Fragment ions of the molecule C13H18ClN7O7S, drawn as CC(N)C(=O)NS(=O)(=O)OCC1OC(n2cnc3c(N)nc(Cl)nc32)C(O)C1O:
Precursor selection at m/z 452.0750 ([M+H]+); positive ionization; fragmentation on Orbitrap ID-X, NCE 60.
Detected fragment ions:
+++ (over 30%): 170.0228 [C5H5ClN5+] | ++ (5 to 30%): 97.0281 [C5H5O2+],134.0459 [C5H4N5+] | + (up to 5%): 152.0565
